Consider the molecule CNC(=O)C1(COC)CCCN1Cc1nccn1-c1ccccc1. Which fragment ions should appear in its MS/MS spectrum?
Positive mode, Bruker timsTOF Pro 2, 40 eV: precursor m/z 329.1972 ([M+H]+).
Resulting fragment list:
(82.065 30) <C5H8N+> | (103.055 29) | (114.092 449) <C6H12NO+> | (116.050 22) | (130.066 96) | (153.103 49) <C8H13N2O+> | (156.069 63) <C10H8N2+> | (157.077 999) <C10H9N2+> | (185.129 22) <C9H17N2O2+>
